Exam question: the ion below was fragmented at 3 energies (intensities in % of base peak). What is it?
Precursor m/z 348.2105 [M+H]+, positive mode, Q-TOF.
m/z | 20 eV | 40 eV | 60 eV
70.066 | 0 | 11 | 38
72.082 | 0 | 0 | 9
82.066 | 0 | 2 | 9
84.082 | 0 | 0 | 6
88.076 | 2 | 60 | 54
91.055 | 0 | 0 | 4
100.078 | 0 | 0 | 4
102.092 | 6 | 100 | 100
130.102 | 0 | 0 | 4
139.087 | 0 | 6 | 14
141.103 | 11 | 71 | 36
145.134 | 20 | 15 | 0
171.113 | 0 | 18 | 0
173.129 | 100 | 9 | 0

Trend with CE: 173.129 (C8H17N2O2+) dominant early, 102.092 (C5H12NO+) dominant late.
Molecular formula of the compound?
C16H27F2N3O3
Identify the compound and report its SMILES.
COCCN1CCCN(C(=O)NCC2CCC(F)(F)CC2)CC1=O
